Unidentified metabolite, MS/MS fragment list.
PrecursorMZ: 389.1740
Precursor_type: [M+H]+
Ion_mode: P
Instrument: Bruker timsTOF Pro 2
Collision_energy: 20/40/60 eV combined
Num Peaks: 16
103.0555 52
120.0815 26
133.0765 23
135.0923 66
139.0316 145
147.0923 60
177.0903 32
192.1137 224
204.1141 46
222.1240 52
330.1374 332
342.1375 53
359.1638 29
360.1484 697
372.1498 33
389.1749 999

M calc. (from [M+H]+): 389.1740 - 1.0073 = 388.1667 Da
Elemental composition C20H25ClN4O2 (+0.3 ppm, RDBE 10), picked from 102 formulas within 10 ppm.
Peak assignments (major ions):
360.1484 C19H23ClN3O2+, loss of CH3N
342.1375 C19H21ClN3O+, loss of CH5NO
330.1374 C18H21ClN3O+, loss of C2H5NO
222.1240 C11H16N3O2+, loss of C9H10ClN
192.1137 C10H14N3O+, loss of C10H12ClNO
147.0923 C9H11N2+, loss of C11H15ClN2O2
139.0316 C8H8Cl+, loss of C12H18N4O2
135.0923 C8H11N2+, loss of C12H15ClN2O2
103.0555 C8H7+, loss of C12H19ClN4O2
Everything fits C1COCCC12NCCc1c2ncn1CC(=O)NC(C)c1ccc(Cl)cc1, a C20H25ClN4O2 molecule.
